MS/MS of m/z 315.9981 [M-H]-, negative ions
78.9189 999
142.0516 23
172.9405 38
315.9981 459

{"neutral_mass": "317.0063", "formula": "C12H13BrFNO3", "precursor_ion": "C12H12BrFNO3-", "fragments": "172.9405 C6H3BrF-, 78.9189 Br-", "smiles": "CC(C)C(NC(=O)c1cc(F)ccc1Br)C(=O)O", "instrument": "Bruker timsTOF Pro 2", "collision_energy": "stepped 20/40/60 eV", "ccs": "162.7"}
